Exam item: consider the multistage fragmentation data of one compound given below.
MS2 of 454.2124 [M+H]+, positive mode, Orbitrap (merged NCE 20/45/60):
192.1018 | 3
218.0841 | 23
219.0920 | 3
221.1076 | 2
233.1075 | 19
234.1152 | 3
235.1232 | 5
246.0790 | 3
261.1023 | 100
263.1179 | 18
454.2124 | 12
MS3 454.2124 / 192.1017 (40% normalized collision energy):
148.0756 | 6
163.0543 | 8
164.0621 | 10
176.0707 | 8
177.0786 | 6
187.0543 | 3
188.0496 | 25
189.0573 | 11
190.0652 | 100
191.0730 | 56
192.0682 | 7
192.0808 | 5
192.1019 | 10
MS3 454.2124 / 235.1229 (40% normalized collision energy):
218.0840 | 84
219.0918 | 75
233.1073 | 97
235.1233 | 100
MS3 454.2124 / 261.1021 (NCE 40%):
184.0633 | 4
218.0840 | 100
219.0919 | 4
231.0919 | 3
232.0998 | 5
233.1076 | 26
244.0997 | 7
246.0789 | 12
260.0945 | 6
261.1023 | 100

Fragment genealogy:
C28H28N3O3+, minus C17H14N2O gives C11H14NO2+
C28H28N3O3+, minus C12H13NO3 gives C16H15N2+
C28H28N3O3+, minus C11H15NO2 gives C17H13N2O+
1. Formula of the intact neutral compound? C28H27N3O3
2. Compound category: Substituted pyrroles
3. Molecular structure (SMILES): COc1cc2c(cc1OC)CN(C(=O)C=Cc1c(-c3ccccc3)n(C)c3ncccc13)CC2
4. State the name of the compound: SIS3 free base
